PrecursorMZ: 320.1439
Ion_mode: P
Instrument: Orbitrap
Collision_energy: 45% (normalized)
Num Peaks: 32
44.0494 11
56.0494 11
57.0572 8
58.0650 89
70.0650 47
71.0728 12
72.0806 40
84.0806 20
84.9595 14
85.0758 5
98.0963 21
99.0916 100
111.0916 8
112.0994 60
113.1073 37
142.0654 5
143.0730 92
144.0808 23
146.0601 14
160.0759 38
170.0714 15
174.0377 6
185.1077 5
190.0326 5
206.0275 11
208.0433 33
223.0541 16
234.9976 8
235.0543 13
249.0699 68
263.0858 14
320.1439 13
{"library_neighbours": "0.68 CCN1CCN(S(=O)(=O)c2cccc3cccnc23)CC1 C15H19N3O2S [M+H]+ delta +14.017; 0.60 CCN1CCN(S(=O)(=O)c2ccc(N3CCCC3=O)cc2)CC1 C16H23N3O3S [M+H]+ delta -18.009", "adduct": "[M+H]+", "formula": "C16H21N3O2S", "precursor_ion": "C16H22N3O2S+", "fragments": "249.0699 C12H13N2O2S+, 143.0730 C10H9N+, 113.1073 C6H13N2+, 112.0994 C6H12N2+, 99.0916 C5H11N2+, 72.0806 C4H10N+, 70.0650 C4H8N+, 58.0650 C3H8N+", "rdbe": "8", "class": "Organoheterocyclic compounds > Isoquinolines and derivatives", "smiles": "Cc1cncc2cccc(S(=O)(=O)N3CCCNCC3C)c12"}
